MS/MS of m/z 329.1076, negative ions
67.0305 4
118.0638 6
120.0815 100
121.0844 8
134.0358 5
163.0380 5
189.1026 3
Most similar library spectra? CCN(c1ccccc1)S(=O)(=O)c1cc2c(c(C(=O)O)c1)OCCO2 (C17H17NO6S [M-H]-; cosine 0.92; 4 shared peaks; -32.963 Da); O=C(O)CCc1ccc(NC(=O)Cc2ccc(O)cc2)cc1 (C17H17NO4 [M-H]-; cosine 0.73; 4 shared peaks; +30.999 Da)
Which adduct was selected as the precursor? [M-H]-
Q: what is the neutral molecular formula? C16H18N4O2S
Structure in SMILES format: Cc1ccc(NC(=O)C2CSCN2C(=O)c2cc[nH]n2)cc1C
Instrument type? Bruker timsTOF Pro 2
Which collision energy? 60 eV
CCS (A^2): 180.9
